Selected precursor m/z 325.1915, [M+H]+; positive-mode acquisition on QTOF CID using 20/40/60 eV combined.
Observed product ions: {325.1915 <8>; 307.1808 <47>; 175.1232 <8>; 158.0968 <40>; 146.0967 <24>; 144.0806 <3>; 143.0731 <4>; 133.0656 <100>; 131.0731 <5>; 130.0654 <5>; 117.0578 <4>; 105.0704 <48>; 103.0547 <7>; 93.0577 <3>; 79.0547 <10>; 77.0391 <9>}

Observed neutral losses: H2O (water) to 307.1808. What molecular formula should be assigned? C20H24N2O2. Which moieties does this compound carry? amide, alcohol, benzene ring, pyridine, piperidine. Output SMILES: Cc1ccc(C(=O)N2CCC(O)(Cc3ccccn3)CC2)cc1C.
